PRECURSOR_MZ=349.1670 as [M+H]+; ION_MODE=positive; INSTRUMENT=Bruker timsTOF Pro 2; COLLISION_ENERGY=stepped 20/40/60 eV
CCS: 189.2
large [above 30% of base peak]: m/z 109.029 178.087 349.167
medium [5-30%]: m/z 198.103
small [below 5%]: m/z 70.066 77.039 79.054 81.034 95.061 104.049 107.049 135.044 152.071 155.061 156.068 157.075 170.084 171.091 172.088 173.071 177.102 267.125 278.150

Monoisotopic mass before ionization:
348.1586
Which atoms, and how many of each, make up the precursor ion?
C20H21N4O2+
Name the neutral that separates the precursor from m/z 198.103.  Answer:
C8H9NO2
Peaks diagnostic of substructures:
77.039 = phenyl
Composition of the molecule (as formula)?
C20H20N4O2
SMILES:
Cc1ccoc1C(=O)N1CCN(c2ccnc(-c3ccccc3)n2)CC1
